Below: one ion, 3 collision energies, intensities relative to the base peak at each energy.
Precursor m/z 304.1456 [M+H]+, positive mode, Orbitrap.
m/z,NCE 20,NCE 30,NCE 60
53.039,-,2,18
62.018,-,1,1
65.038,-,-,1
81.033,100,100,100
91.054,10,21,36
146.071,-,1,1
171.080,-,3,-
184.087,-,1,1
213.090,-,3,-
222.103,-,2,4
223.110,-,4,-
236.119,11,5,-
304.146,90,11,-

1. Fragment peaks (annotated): 236.119 C15H14N3+; 91.054 C7H7+; 81.033 C5H5O+; 53.039 C4H5+
2. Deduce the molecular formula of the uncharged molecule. C19H17N3O
3. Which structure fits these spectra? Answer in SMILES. c1ccc(Cn2c(NCc3ccco3)nc3ccccc32)cc1
